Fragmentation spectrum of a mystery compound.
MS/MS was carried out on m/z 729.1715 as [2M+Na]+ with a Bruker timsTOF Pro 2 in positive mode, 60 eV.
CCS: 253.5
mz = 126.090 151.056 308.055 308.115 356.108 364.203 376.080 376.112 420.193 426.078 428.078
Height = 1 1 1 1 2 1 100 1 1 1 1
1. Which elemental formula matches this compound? C14H18F3NO4S
2. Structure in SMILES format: Cc1ccc(S(=O)(=O)N2CCOCC2CCO)cc1C(F)(F)F
